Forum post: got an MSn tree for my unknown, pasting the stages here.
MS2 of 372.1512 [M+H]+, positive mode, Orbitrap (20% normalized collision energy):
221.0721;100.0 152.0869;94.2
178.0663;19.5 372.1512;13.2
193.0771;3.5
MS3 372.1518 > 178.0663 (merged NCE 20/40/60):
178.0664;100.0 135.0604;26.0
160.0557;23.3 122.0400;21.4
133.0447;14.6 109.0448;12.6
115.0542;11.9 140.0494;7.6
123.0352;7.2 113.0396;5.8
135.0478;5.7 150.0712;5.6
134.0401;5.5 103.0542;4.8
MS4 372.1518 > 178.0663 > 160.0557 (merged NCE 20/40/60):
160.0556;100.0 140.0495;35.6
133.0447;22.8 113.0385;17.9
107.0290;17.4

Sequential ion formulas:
C20H20F2N3O2+ -(C10H11FN2O)-> C10H9FNO+ -(H2O)-> C10H7FN+
1. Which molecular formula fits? C20H19F2N3O2
2. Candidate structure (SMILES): O=C(NC1CCN(c2ccccc2F)C1=O)N1CCc2cc(F)ccc2C1
